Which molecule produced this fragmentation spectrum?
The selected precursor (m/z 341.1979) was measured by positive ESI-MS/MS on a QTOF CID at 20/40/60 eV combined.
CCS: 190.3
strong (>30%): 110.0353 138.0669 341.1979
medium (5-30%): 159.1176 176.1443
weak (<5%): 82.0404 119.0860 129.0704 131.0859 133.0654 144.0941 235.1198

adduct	[M+H]+
formula	C19H24N4O2
name	2-[2-(2,3-dimethylphenyl)pyrrolidin-1-yl]-N-(1-ethyl-1H-pyrazol-4-yl)-2-oxoacetamide
smiles	CCn1cc(NC(=O)C(=O)N2CCCC2c2cccc(C)c2C)cn1
